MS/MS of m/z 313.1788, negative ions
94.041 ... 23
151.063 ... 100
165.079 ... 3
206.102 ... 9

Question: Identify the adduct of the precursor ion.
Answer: [M-H]-
Question: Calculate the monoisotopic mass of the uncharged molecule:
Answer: 314.1855
Question: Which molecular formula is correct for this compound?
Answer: C16H22N6O
Question: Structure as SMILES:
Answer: CNC(=O)c1nc(C2CCN(C(C)c3ccncc3)CC2)n[nH]1
Question: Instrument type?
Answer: Bruker timsTOF Pro 2
Question: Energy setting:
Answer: 60 eV
Question: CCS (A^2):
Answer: 187.1
